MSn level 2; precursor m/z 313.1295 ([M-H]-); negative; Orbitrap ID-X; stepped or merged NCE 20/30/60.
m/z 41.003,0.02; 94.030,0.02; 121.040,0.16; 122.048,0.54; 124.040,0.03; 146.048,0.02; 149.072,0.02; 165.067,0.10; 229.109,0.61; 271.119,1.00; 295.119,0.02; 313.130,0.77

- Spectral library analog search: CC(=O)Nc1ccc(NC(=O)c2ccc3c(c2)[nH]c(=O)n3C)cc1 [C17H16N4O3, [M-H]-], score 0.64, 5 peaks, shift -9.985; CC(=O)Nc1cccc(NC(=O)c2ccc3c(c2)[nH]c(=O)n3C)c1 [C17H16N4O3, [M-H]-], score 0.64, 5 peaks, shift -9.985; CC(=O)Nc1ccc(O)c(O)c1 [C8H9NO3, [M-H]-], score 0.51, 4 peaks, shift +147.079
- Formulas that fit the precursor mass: C13H24F2O4S (+1.4 ppm), C16H26O2S2 (-2.1 ppm), C14H20F2N4S (-2.9 ppm), C16H18N4O3 (-3.5 ppm), C15H26Cl2F2 (-3.8 ppm); 20 CHNOPSFCl formulas within 5 ppm
- Which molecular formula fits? C16H18N4O3
- Identify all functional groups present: amide, aniline nitrogen, benzene ring
- Connectivity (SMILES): O=C(C)Nc1ccc(Oc2ccc(NC(C)=O)c(N)c2)cc1N
